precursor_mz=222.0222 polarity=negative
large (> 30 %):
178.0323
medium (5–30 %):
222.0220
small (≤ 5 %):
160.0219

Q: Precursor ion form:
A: [M-H]-
Q: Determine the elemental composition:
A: C10H9NO3S
Q: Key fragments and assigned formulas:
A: 178.0323 C9H8NOS-
Q: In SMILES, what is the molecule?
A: OC(=O)CC1Sc2ccccc2NC1=O
Q: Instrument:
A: Orbitrap ID-X
Q: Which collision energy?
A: NCE 15%
